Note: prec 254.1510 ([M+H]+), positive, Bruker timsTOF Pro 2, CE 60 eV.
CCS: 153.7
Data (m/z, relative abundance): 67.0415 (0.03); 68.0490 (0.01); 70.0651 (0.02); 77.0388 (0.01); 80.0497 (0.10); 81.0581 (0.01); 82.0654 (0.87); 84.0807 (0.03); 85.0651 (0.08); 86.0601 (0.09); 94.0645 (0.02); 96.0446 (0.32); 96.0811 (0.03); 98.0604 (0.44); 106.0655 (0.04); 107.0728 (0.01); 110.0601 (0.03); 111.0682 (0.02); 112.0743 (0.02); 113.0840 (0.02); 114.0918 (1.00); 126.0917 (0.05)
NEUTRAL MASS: 253.1426
PRECURSOR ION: C12H20N3O3+
FRAGMENTS: 126.0917 C7H12NO+, 114.0918 C6H12NO+, 98.0604 C5H8NO+, 96.0446 C5H6NO+, 86.0601 C4H8NO+, 85.0651 C5H9O+, 82.0654 C5H8N+, 80.0497 C5H6N+
FORMULA: C12H19N3O3
RDBE: 5
GROUPS: amide, methoxy, tertiary amine, pyrrolidine
NAME: 2-(methoxymethyl)-1-[(5-methyl-1,3-oxazol-2-yl)methyl]pyrrolidine-2-carboxamide
SMILES: COCC1(C(N)=O)CCCN1Cc1ncc(C)o1
